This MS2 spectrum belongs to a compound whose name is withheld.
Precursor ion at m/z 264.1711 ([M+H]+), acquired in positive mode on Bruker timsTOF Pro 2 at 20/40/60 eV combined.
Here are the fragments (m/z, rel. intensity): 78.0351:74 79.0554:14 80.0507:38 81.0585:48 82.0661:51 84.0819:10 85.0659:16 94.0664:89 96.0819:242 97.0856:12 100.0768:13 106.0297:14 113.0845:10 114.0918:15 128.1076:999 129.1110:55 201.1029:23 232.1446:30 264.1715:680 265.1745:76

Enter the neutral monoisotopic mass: 263.1634
The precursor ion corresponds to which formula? C14H22N3O2+
Assign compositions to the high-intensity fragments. 128.1076 C7H14NO+, 96.0819 C6H10N+, 94.0664 C6H8N+
Loss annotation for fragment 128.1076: C7H8N2O
What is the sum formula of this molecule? C14H21N3O2
Substructures: amide; methoxy; tertiary amine; pyridine; pyrrolidine
Proposed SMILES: COC1CC(CN(C)C(=O)c2ccccn2)N(C)C1
So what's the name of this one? N-{[(2S,4S)-4-methoxy-1-methylpyrrolidin-2-yl]methyl}-N-methylpyridine-2-carboxamide
